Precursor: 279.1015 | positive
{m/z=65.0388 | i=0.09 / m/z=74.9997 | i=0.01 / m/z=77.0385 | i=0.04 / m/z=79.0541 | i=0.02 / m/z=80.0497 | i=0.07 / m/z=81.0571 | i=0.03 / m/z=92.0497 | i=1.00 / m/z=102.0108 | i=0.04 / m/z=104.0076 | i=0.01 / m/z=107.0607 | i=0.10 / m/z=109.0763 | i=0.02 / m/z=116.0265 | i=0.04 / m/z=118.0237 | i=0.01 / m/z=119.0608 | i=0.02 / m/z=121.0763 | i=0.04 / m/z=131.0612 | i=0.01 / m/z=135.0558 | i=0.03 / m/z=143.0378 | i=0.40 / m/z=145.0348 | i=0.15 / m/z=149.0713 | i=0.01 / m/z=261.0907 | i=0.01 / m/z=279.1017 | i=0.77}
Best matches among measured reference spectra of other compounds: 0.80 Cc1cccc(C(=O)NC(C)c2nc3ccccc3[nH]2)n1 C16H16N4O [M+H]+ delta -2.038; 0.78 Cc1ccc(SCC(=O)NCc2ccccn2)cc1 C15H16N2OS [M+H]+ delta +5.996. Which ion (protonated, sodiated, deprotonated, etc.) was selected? [M+H]+. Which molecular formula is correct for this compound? C13H15ClN4O. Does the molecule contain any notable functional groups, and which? amide, pyridine, pyrazole, aryl chloride. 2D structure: Cc1nn(CC(=O)NCc2cccnc2)c(C)c1Cl. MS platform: Bruker timsTOF Pro 2. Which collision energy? stepped 20/40/60 eV. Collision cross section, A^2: 166.1.
